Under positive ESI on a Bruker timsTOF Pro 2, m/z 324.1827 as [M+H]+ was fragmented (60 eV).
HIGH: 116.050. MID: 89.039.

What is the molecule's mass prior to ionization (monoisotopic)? 323.1746. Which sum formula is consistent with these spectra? C18H21N5O. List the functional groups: tertiary amine; nitrile; benzene ring; pyrrolidine. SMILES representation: Cn1c(C2C(C3CC3)CCN2Cc2ccc(C#N)cc2)n[nH]c1=O.
